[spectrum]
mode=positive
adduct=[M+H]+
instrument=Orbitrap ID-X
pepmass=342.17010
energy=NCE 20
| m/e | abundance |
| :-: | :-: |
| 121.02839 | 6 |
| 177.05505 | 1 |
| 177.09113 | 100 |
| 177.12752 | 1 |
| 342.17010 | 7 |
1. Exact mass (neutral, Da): 341.1627
2. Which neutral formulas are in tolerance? C20H23NO4 (+0.3 ppm), C15H26F3NO2S (-2.4 ppm), C14H29Cl2N3O2 (-2.5 ppm); 20 CHNOPSFCl formulas within 5 ppm
3. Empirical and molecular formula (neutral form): C20H23NO4
4. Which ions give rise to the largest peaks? 177.09113 C11H13O2+, 121.02839 C7H5O2+
5. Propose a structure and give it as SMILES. O1CC(CNC(=O)c2ccc(OCCCC)cc2)Oc2ccccc21
